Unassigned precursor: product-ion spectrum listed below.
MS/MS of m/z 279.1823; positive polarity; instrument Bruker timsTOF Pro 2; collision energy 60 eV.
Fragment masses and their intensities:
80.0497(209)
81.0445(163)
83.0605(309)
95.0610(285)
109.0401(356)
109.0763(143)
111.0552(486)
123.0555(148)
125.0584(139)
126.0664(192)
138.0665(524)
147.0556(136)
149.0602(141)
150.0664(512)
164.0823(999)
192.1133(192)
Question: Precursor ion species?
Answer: [M+H]+
Question: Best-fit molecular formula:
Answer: C14H22N4O2
Question: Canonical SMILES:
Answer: Cn1ccnc(N2CCCC(NC3CCOC3)C2)c1=O
